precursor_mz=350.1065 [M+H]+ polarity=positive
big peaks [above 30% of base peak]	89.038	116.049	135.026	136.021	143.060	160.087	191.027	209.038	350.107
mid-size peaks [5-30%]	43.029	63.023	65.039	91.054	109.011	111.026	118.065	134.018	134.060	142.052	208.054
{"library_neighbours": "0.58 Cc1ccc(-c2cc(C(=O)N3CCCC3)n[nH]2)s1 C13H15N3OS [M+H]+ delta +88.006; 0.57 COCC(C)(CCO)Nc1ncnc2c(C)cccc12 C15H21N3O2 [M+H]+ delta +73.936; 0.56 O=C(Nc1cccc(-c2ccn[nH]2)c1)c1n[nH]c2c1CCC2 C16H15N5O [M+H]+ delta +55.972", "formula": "C18H15N5OS", "precursor_ion": "C18H16N5OS+", "fragments": "191.027 C9H7N2OS+, 143.060 C9H7N2+, 116.049 C8H6N+", "smiles": "Cc1ccc(-c2cc(C(=O)NN=Cc3c[nH]c4ccccc34)n[nH]2)s1", "instrument": "Orbitrap ID-X, MSn scans merged into one pseudo-MS2", "collision_energy": "merged NCE 20/30/40/60"}
